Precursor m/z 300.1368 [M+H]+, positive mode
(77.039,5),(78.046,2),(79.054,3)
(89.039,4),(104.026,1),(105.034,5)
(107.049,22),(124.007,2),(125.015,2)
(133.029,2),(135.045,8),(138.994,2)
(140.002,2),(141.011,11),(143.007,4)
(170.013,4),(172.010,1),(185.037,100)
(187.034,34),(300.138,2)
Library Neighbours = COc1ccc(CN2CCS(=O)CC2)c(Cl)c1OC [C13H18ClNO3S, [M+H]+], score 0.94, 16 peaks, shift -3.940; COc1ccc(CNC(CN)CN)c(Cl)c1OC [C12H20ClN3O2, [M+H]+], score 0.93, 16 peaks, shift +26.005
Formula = C15H22ClNO3
Fragments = 185.037 C9H10ClO2+, 170.013 C8H7ClO2+, 141.011 C7H6ClO+, 135.045 C8H7O2+, 107.049 C7H7O+, 105.034 C7H5O+, 89.039 C7H5+, 77.039 C6H5+
Name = 4-{[(2-chloro-3,4-dimethoxyphenyl)methyl]amino}cyclohexan-1-ol
Smiles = COc1ccc(CNC2CCC(O)CC2)c(Cl)c1OC
Instrument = Bruker timsTOF Pro 2
Collision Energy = 20/40/60 eV combined
Ccs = 172.2
